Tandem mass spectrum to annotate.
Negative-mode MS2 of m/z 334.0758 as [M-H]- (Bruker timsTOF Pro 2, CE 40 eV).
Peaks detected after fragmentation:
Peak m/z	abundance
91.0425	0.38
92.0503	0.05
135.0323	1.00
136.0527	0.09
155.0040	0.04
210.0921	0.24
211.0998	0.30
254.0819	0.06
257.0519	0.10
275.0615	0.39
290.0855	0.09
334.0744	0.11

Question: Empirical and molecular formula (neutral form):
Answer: C16H17NO5S
Question: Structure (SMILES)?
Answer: COc1cc(C)cc(C)c1S(=O)(=O)Nc1ccc(C(=O)O)cc1
